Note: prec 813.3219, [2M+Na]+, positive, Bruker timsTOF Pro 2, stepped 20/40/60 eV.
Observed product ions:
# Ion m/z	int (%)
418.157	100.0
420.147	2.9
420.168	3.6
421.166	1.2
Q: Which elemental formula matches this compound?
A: C22H25N3O2S
Q: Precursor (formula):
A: C44H50N6NaO4S2+
